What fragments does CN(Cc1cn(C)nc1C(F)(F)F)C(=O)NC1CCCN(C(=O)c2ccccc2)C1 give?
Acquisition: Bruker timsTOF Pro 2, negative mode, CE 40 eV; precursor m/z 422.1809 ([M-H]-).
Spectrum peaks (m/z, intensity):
[149.0331,100.0] = C5H4F3N2-|[190.0599,8.0] = C7H7F3N3-|[192.0750,3.6] = C7H9F3N3-|[109.0206,2.3] = C5H2FN2-|[152.0614,2.0] = C7H7FN3-
CCS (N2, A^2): 193.3
